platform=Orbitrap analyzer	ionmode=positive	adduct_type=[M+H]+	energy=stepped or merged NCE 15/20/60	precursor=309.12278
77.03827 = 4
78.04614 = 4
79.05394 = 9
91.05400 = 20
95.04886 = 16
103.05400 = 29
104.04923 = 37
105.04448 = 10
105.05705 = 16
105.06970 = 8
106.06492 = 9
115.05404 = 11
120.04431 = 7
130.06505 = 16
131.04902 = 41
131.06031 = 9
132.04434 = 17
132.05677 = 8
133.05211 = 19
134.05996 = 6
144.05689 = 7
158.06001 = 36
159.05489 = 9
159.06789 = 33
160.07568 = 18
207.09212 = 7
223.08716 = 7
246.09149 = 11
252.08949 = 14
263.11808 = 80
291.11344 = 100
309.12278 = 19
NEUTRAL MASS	308.1161
CANDIDATE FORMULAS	C10H20N4O5S (+0.2 ppm), C13H17ClN6O (+0.9 ppm), C18H16N2O3 (-1.9 ppm), C18H19ClF2 (+3.8 ppm), C13H19F3N2OS (-4.9 ppm); 22 CHNOPSFCl formulas within 5 ppm
FORMULA	C18H16N2O3
PRECURSOR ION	C18H17N2O3+
FRAGMENTS	291.11344 C18H15N2O2+, 263.11808 C17H15N2O+, 131.04902 C9H7O+
NEUTRAL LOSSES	H2O (water) to 291.11344
RDBE	12
GROUPS	amide, alcohol, benzene ring, alkyne
SMILES	C#CCOc1ccccc1C=NNC(=O)C(O)c1ccccc1
